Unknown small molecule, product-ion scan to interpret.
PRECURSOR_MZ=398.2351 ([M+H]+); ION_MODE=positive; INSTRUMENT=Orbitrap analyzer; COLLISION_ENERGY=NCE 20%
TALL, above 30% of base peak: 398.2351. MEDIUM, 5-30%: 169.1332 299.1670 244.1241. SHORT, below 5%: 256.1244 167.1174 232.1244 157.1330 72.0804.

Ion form [M+H]+; neutral M computed as 398.2351 - 1.0073 = 397.2278.
Taking C22H28FN5O from the 23 candidates at 5 ppm (+0.1 ppm error, RDBE 11).
Here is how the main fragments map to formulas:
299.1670 C17H20FN4+, loss of C5H9NO
244.1241 C14H15FN3+, loss of C8H14N2O
169.1332 C9H17N2O+, loss of C13H12FN3
Each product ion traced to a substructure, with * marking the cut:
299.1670 *CN1CCCN(c2ccnc(Cc3ccc(F)cc3)n2)CC1
The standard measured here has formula C22H28FN5O and structure C(c1ccc(F)cc1)c1nccc(N2CCCN(CC(=O)N3CCCC3)CC2)n1.
